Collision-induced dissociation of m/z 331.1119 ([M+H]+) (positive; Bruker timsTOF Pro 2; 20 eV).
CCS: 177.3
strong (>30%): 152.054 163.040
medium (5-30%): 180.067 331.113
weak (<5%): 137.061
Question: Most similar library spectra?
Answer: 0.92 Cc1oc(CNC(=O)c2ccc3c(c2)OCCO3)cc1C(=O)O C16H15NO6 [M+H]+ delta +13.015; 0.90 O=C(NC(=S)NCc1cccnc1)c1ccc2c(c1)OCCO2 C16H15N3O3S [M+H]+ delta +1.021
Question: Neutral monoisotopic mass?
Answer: 330.1038
Question: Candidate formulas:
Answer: C13H21ClF2O5 (+0.2 ppm), C12H21F2O6P (+0.7 ppm), C15H12F2N6O (+1.7 ppm), C17H18N2O3S (+2.5 ppm); 75 CHNOPSFCl formulas within 10 ppm
Question: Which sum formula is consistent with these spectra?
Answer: C17H18N2O3S
Question: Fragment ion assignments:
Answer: 180.067 C9H10NO3+, 163.040 C9H7O3+, 152.054 C8H10NS+
Question: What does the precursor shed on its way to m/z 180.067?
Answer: C8H9NS
Question: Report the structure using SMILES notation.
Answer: O=C(NC1(c2nccs2)CCCC1)c1ccc2c(c1)OCCO2
